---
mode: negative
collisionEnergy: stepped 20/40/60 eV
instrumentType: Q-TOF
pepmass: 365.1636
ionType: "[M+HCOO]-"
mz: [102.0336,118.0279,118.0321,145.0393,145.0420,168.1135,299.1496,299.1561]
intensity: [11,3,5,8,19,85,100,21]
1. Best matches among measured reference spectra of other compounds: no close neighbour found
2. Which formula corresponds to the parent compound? C16H21FN4O2
3. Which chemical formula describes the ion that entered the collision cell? C17H22FN4O4-
4. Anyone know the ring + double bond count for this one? 8
5. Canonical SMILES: COCCN1CCC(NC(=O)NCc2cc(C#N)ccc2F)C1
